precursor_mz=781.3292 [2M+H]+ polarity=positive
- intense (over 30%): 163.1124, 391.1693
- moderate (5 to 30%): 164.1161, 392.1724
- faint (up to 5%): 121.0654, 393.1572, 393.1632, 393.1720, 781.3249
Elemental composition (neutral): C20H26N2O4S. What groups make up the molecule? amide, sulfonamide, benzene ring. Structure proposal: CCCOc1ccc(CNC(=O)c2cc(S(=O)(=O)NC)ccc2C)c(C)c1. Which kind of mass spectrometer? Bruker timsTOF Pro 2. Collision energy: 20 eV. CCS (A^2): 276.4.
